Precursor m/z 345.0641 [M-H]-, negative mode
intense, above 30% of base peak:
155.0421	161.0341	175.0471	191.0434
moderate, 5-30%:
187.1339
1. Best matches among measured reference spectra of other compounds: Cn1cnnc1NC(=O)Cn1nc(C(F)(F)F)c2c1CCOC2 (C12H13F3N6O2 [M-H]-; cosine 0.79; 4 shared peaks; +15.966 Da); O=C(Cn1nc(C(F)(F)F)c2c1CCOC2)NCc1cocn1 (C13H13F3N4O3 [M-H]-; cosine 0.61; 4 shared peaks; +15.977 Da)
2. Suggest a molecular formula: C13H13F3N4O2S
3. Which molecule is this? N-[(1,3-thiazol-2-yl)methyl]-2-[3-(trifluoromethyl)-1H,4H,6H,7H-pyrano[4,3-c]pyrazol-1-yl]acetamide
4. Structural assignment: O=C(Cn1nc(C(F)(F)F)c2c1CCOC2)NCc1nccs1
5. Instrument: Bruker timsTOF Pro 2
6. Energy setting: 40 eV
7. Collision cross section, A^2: 185.3
